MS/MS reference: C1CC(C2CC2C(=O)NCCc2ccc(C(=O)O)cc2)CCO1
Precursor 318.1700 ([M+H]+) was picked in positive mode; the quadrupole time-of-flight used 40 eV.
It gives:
77.040[111] "C6H5+" / 79.055[235] "C6H7+" / 81.071[64] "C6H9+" / 83.050[40] "C5H7O+" / 91.055[120] "C7H7+" / 93.071[43] "C7H9+" / 95.086[77] "C7H11+" / 97.066[88] "C6H9O+" / 103.055[217] "C8H7+" / 105.070[394] "C8H9+" / 107.087[54] "C8H11+" / 109.066[93] "C7H9O+" / 119.050[94] "C8H7O+" / 131.050[999] "C9H7O+" / 148.077[27] "C9H10NO+" / 149.060[279] "C9H9O2+"
